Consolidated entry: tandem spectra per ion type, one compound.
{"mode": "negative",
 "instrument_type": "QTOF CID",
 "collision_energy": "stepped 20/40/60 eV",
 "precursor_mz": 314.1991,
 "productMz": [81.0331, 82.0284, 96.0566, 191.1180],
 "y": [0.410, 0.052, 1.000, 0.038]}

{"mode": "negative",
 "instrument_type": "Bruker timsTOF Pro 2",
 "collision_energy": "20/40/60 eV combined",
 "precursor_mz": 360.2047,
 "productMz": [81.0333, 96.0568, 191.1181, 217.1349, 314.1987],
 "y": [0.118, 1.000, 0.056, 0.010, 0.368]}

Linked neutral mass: 315.2064 from 314.1991 as [M-H]-, 315.2065 from 360.2047 as [M+HCOO]-
Q: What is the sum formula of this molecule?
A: C17H25N5O
Q: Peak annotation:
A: from the [M+HCOO]- precursor, 314.1987 C17H24N5O-; 191.1181 C11H15N2O-; 96.0568 C4H6N3-
Q: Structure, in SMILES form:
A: CCc1nncn1CCNC(=O)NCc1c(C)cc(C)cc1C
